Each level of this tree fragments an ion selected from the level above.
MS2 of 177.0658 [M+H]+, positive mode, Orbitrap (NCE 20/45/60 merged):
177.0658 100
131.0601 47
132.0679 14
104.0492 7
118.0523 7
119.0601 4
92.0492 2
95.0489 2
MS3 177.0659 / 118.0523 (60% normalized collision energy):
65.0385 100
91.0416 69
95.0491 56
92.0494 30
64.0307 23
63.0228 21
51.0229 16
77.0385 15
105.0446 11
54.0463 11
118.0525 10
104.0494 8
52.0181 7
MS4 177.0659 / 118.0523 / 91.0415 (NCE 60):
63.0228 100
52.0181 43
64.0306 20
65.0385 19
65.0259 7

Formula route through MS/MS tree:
C9H9N2O2+, minus C2H3O2 gives C7H6N2+, minus CHN gives C6H5N+
Q: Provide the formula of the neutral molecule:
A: C9H8N2O2
Q: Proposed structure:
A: O=C(O)Cn1cnc2ccccc21
